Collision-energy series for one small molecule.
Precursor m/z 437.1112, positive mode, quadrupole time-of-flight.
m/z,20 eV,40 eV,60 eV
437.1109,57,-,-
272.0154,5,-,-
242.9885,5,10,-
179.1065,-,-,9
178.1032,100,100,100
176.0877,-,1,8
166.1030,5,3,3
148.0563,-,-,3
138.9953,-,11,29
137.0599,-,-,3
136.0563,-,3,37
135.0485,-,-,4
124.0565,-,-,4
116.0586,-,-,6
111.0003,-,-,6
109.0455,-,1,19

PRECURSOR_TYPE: [M+H]+. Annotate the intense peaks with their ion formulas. 242.9885 C10H8ClO3S+; 178.1032 C11H13FN+; 136.0563 C8H7FN+; 109.0455 C7H6F+. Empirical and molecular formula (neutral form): C21H22ClFN2O3S. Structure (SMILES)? O=C(NCc1c(F)cccc1N1CCCC1)C1(S(=O)(=O)c2ccc(Cl)cc2)CC1.
